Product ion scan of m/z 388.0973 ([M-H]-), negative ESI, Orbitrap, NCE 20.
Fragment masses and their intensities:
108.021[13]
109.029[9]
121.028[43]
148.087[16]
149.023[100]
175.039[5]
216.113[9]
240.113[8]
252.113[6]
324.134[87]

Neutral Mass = 389.1045
Precursor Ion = C18H18N3O5S-
Formula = C18H19N3O5S
Rdbe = 11
Smiles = CC1Oc2ccccc2OC1C(=O)Nc1ccc2c(c1)N(C)S(=O)(=O)N2C
